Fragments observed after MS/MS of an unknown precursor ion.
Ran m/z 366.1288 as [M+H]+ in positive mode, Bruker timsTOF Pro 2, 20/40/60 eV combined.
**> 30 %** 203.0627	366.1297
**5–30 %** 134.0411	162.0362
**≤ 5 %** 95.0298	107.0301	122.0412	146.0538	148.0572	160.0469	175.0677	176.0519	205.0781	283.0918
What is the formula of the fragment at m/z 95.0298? C6H4F+. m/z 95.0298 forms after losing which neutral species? C11H17N3O3S. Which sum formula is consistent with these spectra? C17H20FN3O3S. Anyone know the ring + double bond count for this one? 9. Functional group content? amide, sulfone, benzene ring, pyrazole, aryl fluoride. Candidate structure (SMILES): Cc1nn(-c2cccc(F)c2)cc1C(=O)N1CCS(=O)(=O)CC(C)C1.
